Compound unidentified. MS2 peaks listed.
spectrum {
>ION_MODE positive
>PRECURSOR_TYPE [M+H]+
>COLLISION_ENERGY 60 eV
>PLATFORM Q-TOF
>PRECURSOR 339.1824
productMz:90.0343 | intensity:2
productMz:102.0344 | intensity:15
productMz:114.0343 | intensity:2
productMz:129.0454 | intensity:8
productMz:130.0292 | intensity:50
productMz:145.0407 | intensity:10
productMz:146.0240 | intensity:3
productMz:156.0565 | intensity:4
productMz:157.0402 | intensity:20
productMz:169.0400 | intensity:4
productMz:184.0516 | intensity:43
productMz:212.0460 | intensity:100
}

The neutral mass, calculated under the [M+H]+ assumption, is 339.1824 - 1.0073 = 338.1751 Da.
Candidate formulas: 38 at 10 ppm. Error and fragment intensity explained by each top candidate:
C19H22N4O2 +2.5 ppm, 100%
C9H20F2N10O2 +3.7 ppm, 56%
C16H26ClF3N2 +4.3 ppm, 57%
C14H23ClN8 +5.0 ppm, 97%
C12H19FN10O +7.1 ppm, 82%
Chosen: C19H22N4O2. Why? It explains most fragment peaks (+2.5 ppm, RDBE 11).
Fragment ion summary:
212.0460 C11H6N3O2+, loss of C8H17N
184.0516 C10H6N3O+, loss of C9H17NO
169.0400 C10H5N2O+, loss of C9H18N2O
156.0565 C9H6N3+, loss of C10H17NO2
Assigned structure CCC1CCCN(C(=O)c2c[nH]n3c2nc(=O)c2ccccc23)CC1; molecular formula C19H22N4O2.
